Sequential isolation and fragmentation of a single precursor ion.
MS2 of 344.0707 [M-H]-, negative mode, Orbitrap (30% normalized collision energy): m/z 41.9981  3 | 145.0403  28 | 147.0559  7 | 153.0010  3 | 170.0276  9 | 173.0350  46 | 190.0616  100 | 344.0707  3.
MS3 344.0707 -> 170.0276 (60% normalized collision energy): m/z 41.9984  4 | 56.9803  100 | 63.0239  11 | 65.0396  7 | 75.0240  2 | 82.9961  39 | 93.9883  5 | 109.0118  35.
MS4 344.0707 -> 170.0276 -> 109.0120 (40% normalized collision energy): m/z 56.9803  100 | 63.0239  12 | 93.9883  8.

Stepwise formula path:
C16H14N3O4S- -(C9H6N2O2)-> C7H8NO2S- -(CH3NO2)-> C6H5S-
FORMULA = C16H15N3O4S
SMILES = c1(C(CC(=O)O)NC(=O)Cn2c(=O)[nH]c3ccccc32)cccs1
